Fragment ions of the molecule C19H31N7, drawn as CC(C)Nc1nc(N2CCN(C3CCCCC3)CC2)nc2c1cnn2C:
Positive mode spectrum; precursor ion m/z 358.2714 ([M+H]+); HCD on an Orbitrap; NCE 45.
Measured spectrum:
44.0494[36]
55.0541[24]
83.0853[26]
126.1274[95]
191.1037[256]
217.1196[33]
219.1352[46]
233.1507[999]
259.1663[74]
261.1820[211]
276.1930[60]
